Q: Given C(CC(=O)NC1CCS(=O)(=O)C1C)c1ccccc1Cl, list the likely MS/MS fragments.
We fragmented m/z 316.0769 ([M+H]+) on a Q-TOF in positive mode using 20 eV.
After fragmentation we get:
**strong** 167.026 [C9H8ClO+]; 150.059 [C5H12NO2S+]; 139.031 [C8H8Cl+]
**medium** 316.077 [C14H19ClNO3S+]
